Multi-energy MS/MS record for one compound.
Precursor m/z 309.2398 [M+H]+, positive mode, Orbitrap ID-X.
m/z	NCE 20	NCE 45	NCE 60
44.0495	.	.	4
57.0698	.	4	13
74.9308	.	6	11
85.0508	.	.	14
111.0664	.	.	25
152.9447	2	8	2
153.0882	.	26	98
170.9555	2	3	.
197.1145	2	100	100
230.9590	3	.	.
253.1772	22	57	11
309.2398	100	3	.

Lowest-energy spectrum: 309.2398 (C15H29N6O+) on top. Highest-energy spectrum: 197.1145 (C7H13N6O+) on top.
Q: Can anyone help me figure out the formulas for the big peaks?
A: 253.1772 C11H21N6O+, 197.1145 C7H13N6O+, 57.0698 C4H9+
Q: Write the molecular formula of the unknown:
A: C15H28N6O
Q: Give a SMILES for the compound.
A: CCC(C)Nc1nc(NC(C)(C)C)nc(N2CCOCC2)n1
